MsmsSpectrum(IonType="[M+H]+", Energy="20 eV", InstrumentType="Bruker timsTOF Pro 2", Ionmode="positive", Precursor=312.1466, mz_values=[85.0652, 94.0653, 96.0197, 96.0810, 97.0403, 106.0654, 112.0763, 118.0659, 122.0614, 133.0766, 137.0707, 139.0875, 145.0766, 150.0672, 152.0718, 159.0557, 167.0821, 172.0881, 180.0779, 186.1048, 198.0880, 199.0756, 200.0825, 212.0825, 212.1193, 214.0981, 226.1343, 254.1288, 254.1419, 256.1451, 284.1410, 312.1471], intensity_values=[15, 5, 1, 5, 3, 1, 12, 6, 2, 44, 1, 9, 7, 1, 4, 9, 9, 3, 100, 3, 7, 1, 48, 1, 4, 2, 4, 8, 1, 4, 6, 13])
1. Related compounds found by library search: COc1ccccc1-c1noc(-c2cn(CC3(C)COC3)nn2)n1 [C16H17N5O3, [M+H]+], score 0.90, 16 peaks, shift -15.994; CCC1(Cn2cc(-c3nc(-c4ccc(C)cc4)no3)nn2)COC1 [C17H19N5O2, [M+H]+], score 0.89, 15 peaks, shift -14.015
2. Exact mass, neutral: 311.1382
3. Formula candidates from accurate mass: C13H18FN5O3 (-0.1 ppm), C16H17N5O2 (+3.5 ppm), C12H23ClFN3O3 (-6.0 ppm), C11H15F2N9 (-8.1 ppm), C9H22FN7S2 (+10.0 ppm); 28 CHNOPSFCl formulas within 10 ppm
4. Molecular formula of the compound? C16H17N5O2
5. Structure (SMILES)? Cc1ccc(-c2noc(-c3cn(CC4(C)COC4)nn3)n2)cc1
